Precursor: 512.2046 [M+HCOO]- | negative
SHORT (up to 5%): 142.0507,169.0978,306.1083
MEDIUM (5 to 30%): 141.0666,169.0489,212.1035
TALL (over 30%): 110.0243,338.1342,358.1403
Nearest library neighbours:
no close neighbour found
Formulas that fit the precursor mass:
C12H28F3N9O7 (0.0 ppm), C22H30FN3O7 (-0.8 ppm), C14H33F3N7O3PS (+1.9 ppm), C22H33ClF3NO4 (+2.9 ppm), C18H26FN9O5 (+4.9 ppm); 100 CHNOPSFCl formulas within 5 ppm
Best-fit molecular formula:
C22H30FN3O7
Assign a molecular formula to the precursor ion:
C23H31FN3O9-
Label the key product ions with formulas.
358.1403 C18H20N3O5-, 338.1342 C15H20N3O6-, 110.0243 C5H4NO2-
Structure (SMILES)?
COC(=O)CC(NC(=O)C(C)NC(=O)C(NC(=O)OCc1ccccc1)C(C)C)C(=O)CF
Instrument:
Orbitrap ID-X
CE:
stepped or merged NCE 15/20/60
